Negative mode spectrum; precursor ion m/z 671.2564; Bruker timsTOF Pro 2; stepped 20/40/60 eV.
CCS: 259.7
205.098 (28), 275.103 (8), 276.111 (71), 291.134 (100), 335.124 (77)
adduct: [2M-H]-
formula: C16H20N2O6
fragments: 335.124 C16H19N2O6-; 291.134 C15H19N2O4-; 275.103 C14H15N2O4-; 205.098 C11H13N2O2-
smiles: COCC(=O)N1CCc2c(NC(=O)C(C)(OC)C(=O)O)cccc21
